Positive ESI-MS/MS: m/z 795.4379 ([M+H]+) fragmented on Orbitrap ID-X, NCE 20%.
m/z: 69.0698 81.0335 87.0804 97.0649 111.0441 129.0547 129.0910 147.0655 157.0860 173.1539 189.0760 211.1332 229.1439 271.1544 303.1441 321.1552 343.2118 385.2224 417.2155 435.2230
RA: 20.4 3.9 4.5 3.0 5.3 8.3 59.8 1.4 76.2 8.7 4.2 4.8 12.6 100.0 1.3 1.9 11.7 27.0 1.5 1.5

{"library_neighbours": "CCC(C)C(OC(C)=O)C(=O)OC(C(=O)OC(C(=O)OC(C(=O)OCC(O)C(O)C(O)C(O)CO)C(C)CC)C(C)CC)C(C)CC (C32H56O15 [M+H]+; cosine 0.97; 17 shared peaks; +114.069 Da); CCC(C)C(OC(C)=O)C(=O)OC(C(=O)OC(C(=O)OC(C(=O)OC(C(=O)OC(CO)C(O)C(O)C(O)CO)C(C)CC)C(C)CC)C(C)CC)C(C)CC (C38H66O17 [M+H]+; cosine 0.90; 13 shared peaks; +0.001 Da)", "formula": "C38H66O17", "precursor_ion": "C38H67O17+", "fragments": "385.2224 C20H33O7+, 271.1544 C14H23O5+, 157.0860 C8H13O3+, 129.0910 C7H13O2+, 69.0698 C5H9+", "smiles": "CCC(C)C(OC(C)=O)C(=O)OC(C(=O)OC(C(=O)OC(C(=O)OC(C(=O)OCC(O)C(O)C(O)C(O)CO)C(C)CC)C(C)CC)C(C)CC)C(C)CC"}
